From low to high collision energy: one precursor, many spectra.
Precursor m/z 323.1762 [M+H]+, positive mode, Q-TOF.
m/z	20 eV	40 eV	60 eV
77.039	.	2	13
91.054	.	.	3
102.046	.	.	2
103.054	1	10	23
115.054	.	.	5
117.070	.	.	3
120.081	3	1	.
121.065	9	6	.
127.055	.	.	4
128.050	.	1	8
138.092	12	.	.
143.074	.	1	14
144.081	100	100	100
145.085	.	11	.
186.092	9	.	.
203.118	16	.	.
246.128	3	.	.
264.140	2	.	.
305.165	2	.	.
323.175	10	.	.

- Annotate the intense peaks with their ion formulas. 203.118 C12H15N2O+, 144.081 C10H10N+, 143.074 C10H9N+, 138.092 C8H12NO+, 103.054 C8H7+, 77.039 C6H5+
- Which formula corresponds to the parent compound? C20H22N2O2
- Best-matching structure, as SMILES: Cn1cc(CCC(=O)NC(CO)c2ccccc2)c2ccccc21
- Structure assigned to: N-(2-hydroxy-1-phenylethyl)-3-(1-methyl-1H-indol-3-yl)propanamide
